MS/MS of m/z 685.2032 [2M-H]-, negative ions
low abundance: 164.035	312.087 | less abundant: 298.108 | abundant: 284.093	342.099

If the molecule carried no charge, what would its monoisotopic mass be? 343.1056. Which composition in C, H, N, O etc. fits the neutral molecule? C18H17NO6. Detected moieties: carboxylic acid; amide; benzene ring. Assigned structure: O=C(O)COc1ccc(CCNC(=O)c2ccc3c(c2)OCO3)cc1. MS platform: Bruker timsTOF Pro 2. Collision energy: 40 eV. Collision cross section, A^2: 253.9.
